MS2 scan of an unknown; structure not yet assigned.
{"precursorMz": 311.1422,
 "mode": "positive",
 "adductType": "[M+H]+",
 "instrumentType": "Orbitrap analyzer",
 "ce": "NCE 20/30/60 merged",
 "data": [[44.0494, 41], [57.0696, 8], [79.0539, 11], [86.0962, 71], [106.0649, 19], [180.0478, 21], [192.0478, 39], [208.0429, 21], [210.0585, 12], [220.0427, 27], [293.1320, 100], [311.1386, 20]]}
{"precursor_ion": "C15H23N2O3S+", "formula": "C15H22N2O3S", "rdbe": "6", "groups": "carboxylic acid, amide, secondary amine, thiophene", "smiles": "CCCCNCC(=O)Nc1sc2c(c1C(=O)O)CCCC2"}
